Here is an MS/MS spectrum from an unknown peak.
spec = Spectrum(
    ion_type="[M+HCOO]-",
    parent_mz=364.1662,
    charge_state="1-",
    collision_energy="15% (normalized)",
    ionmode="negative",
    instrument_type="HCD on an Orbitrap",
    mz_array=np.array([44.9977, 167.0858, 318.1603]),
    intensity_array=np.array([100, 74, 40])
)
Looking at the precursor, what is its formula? C21H22N3O3-. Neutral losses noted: CH2O2 (formic acid from the adduct) to 318.1603. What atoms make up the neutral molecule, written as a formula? C20H21N3O. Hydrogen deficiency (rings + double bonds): 12. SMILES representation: O=C(NCCCn1ccnc1)C(c1ccccc1)c1ccccc1.
